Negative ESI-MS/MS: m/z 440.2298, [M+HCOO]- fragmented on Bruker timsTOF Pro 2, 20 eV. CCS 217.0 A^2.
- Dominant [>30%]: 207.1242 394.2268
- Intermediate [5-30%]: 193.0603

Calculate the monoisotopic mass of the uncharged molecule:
395.2321
Formulas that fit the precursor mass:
C22H29N5O2 (-1.3 ppm), C21H33NO6 (+2.0 ppm), C19H30FN5O3 (-4.2 ppm), C15H34N5O5P (+4.7 ppm); 35 CHNOPSFCl formulas within 10 ppm
MolecularFormula:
C22H29N5O2
Major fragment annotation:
394.2268 C22H28N5O2-; 207.1242 C10H15N4O-
Identify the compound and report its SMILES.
C1(Nc2nccc(OC)n2)CCN(C(=O)NC(c2ccccc2)C2CCC2)CC1
